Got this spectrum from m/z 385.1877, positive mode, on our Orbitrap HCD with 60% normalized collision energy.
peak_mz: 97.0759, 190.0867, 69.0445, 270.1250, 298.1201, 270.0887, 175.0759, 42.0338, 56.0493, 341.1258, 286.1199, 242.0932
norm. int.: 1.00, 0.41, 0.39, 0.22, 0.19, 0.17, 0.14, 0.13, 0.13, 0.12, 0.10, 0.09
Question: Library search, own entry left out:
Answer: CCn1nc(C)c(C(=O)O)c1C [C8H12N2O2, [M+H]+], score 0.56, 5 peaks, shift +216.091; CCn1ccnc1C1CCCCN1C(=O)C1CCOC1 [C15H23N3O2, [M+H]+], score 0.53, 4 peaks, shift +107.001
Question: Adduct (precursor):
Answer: [M+H]+
Question: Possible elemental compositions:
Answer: C19H32Cl2F2O (+1.6 ppm), C20H24N4O4 (+1.7 ppm), C23H23F3N2 (-2.4 ppm), C18H29FN4S2 (-3.5 ppm), C14H25N8O3P (+4.4 ppm); 39 CHNOPSFCl formulas within 5 ppm
Question: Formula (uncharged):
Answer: C20H24N4O4
Question: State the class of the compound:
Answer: Imidazopyrimidines / Purines and purine derivatives
Question: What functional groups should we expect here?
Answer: methoxy, benzene ring, imidazole, pyrimidine
Question: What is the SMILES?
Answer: CCn1c(=O)c2c(nc(C=Cc3ccc(OC)c(OC)c3)n2C)n(CC)c1=O
Question: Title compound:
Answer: Istradefylline
